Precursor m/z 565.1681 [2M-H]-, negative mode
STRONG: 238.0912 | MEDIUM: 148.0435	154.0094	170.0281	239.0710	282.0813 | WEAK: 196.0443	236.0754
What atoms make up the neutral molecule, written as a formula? C13H17NO4S
Identify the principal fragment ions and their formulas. 238.0912 C12H16NO2S-; 154.0094 C7H6O2S-; 148.0435 C5H10NO2S-
Substructure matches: carboxylic acid, sulfonamide, benzene ring
Exam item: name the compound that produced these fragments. 2-{3-[(pent-4-en-2-yl)sulfamoyl]phenyl}acetic acid
Structure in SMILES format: C=CCC(C)NS(=O)(=O)c1cccc(CC(=O)O)c1
Instrument: Bruker timsTOF Pro 2
Energy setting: stepped 20/40/60 eV
Collision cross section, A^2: 220.5
